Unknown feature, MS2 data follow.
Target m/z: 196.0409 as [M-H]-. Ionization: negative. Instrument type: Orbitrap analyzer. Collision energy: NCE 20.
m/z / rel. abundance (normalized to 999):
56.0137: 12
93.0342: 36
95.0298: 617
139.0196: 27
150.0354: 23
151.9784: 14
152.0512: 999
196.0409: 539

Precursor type [M-H]-; M(neutral) = 196.0409 + 1.0073 = 197.0482 Da.
6 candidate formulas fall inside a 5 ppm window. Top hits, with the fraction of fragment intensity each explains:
C7H10F3NS -2.2 ppm, 37%
C12H7NO2 +2.5 ppm, 3%
C9H8FNO3 -3.3 ppm, 99%
Peak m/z 152.0512 is consistent with C8H7FNO-, a subformula of C9H8FNO3 but not of C7H10F3NS.
Final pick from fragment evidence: C9H8FNO3, at -3.3 ppm, RDBE 6.
Annotated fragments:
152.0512 C8H7FNO-, loss of carbon dioxide (CO2)
95.0298 C6H4F-, loss of C3H3NO3
Possible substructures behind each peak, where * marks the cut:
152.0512 *CNC(=O)c1ccc(F)cc1
95.0298 *c1ccc(F)cc1
Final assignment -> p-Fluorohippuric acid, C9H8FNO3, O=C(O)CNC(=O)c1ccc(F)cc1
